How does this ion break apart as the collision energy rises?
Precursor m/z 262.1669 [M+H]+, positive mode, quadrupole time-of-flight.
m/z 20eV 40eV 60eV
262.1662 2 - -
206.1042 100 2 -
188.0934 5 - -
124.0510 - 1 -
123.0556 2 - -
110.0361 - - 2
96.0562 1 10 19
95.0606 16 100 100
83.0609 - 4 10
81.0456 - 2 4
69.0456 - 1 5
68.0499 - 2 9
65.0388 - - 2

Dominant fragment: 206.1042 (C9H12N5O+) at low energy, 95.0606 (C5H7N2+) at high energy.
Q: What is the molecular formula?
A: C13H19N5O
Q: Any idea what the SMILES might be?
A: Cc1cnn(CC(=O)Nc2cnn(C(C)(C)C)c2)c1
